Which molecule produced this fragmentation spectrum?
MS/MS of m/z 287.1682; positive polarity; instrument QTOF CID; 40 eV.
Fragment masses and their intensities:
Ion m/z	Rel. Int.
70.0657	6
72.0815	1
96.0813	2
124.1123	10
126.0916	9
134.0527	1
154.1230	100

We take [M+H]+, so the intact neutral weighs 287.1682 - 1.0073 = 286.1609 Da.
Mass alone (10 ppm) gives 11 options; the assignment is C13H20F2N4O, error +1.4 ppm, RDBE 5.
The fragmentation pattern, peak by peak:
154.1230 C9H16NO+, loss of C4H5F2N3
126.0916 C7H12NO+, loss of C6H9F2N3
124.1123 C8H14N+, loss of C5H7F2N3O
70.0657 C4H8N+, loss of C9H13F2N3O
The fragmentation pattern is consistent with CC1CN(Cc2ncnn2CC(F)F)CC2(CCC2)O1, formula C13H20F2N4O.
